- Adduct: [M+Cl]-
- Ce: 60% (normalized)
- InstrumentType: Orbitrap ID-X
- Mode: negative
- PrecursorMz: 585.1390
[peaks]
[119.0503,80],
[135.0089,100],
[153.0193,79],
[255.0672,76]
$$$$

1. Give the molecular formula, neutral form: C26H30O13
2. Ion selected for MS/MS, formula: C26H30ClO13-
3. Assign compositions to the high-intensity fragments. 255.0672 C15H11O4-, 153.0193 C7H5O4-, 135.0089 C7H3O3-, 119.0503 C8H7O-
4. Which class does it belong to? Phenylpropanoids and polyketides > Flavonoids
5. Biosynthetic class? Shikimates and Phenylpropanoids / Flavonoids / Chalcones
6. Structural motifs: ketone, phenol, alcohol, glycoside, benzene ring
7. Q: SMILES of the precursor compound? O=C(C=Cc1ccc(OC2OC(CO)C(O)C(O)C2OC2OCC(O)(CO)C2O)cc1)c1ccc(O)cc1O
8. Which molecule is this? Isoliquiritin apioside
9. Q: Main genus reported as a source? Glycyrrhiza
